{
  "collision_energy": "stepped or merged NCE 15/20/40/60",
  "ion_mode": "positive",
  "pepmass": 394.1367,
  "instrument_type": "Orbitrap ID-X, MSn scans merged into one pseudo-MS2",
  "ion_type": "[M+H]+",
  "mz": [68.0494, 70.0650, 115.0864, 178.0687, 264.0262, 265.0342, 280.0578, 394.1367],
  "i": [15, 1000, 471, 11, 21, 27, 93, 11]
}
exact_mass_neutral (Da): 393.1293
What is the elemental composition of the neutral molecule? C17H23N5O2S2
Compound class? Organic acids and derivatives > Carboxylic acids and derivatives > Amino acids, peptides, and analogues
What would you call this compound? A66
SMILES: Cc1nc(NC(=O)N2CCCC2C(N)=O)sc1-c1csc(C(C)(C)C)n1
